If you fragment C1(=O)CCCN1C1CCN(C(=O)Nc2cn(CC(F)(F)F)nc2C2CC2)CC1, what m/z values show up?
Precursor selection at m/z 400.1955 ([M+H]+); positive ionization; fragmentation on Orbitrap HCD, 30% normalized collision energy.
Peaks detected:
mass = np.array([86.0600,124.0757,152.1070,167.0816,195.1128])
int = np.array([8,4,5,4,100])
assignment = ["C4H8NO+","C7H10NO+","C9H14NO+","C8H11N2O2+","C10H15N2O2+"]
